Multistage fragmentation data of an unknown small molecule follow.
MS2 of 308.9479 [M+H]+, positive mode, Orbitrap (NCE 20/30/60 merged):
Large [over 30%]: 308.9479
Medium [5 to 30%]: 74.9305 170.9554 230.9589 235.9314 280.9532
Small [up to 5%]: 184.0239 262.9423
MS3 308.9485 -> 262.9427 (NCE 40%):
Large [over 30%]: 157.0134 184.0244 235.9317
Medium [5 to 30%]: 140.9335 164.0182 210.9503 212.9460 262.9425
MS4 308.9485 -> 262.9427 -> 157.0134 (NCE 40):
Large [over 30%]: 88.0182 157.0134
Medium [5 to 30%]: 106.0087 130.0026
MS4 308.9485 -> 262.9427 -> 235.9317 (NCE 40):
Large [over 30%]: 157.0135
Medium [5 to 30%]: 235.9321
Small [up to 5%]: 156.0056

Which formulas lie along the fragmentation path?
C9H5BrF3N2O2+ -(CH2O2)-> C8H3BrF3N2+ -(CHN)-> C7H2BrF3N+
{"formula": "C9H4BrF3N2O2", "smiles": "O=C(O)c1cn2cc(Br)cc(C(F)(F)F)c2n1"}
